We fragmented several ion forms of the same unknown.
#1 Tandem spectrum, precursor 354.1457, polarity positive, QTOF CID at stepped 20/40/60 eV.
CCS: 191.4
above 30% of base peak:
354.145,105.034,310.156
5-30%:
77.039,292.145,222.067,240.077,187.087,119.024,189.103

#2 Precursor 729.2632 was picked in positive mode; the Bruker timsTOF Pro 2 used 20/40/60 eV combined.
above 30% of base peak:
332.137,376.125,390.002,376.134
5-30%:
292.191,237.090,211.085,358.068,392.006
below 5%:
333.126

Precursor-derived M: 353.1384 from 354.1457 as [M+H]+, 353.1370 from 729.2632 as [2M+Na]+.
Give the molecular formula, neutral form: C19H19N3O4
Top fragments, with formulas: from the [2M+Na]+ precursor, 332.137 C18H19N3NaO2+, 211.085 C11H12N2NaO+
Title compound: 1-[(6-benzamidopyridin-3-yl)carbamoyl]cyclopentane-1-carboxylic acid
Q: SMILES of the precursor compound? O=C(Nc1ccc(NC(=O)C2(C(=O)O)CCCC2)cn1)c1ccccc1
